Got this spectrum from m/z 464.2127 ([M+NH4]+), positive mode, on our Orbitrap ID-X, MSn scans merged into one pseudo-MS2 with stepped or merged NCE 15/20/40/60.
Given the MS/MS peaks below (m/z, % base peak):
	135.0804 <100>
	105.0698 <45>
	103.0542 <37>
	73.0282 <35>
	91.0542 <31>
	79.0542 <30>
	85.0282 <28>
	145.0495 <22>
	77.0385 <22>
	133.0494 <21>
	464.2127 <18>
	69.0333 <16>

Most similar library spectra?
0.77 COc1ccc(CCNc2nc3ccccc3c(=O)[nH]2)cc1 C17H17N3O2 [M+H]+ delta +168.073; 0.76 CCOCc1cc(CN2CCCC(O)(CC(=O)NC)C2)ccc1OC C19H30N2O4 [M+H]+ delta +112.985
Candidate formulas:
C13H29F2N8O3PS (-0.1 ppm), C20H30O11 (+0.1 ppm), C22H27FN4O3S (+0.2 ppm), C14H26N10O5S (-4.4 ppm), C14H32ClN6O6P (-4.6 ppm); 98 CHNOPSFCl formulas within 5 ppm
Write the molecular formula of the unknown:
C20H30O11
Formula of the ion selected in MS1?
C20H34NO11+
What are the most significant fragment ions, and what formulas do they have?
135.0804 C9H11O+, 105.0698 C8H9+, 103.0542 C8H7+, 91.0542 C7H7+, 73.0282 C3H5O2+
Give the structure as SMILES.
C1(OCCc2ccc(OC)cc2)OC(COC2OCC(O)C(O)C2O)C(O)C(O)C1O
Common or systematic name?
2-(4-methoxyphenyl)ethyl 6-O-a-L-arabinopyranosyl-b-D-glucopyranoside
Primary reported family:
Crassulaceae
